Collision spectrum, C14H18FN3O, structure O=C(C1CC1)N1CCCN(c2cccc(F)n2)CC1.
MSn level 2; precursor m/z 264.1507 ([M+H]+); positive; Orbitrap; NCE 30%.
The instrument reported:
58.0651 11 C3H8N+
69.0334 53 C4H5O+
126.0913 8 C7H12NO+
139.0666 3 C7H8FN2+
153.0822 11 C8H10FN2+
194.1088 2 C10H13FN3+
196.1243 100 C10H15FN3+
264.1506 9 C14H19FN3O+
